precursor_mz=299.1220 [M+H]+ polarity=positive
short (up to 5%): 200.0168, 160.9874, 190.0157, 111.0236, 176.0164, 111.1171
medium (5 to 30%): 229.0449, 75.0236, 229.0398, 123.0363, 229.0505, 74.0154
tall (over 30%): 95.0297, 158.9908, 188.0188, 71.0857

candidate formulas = C14H19FN2O2S (-1.4 ppm), C13H18N2O6 (-5.9 ppm), C18H19O2P (+8.2 ppm), C17H15FN2O2 (+10.0 ppm); 38 CHNOPSFCl formulas within 10 ppm
formula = C14H19FN2O2S
smiles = CC(C)(C)CN(CCC#N)S(=O)(=O)c1ccccc1F
instrument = Bruker timsTOF Pro 2
collision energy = stepped 20/40/60 eV
ccs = 158.1
